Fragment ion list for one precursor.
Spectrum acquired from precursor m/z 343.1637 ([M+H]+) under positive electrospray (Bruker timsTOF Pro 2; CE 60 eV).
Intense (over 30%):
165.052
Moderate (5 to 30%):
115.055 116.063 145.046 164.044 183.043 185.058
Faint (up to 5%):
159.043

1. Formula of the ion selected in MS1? C17H22F3N2O2+
2. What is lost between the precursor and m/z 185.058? C7H14N2O2
3. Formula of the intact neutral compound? C17H21F3N2O2
4. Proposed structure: NCC1CN(C(=O)C2(c3ccc(C(F)(F)F)cc3)CC2)CCCO1
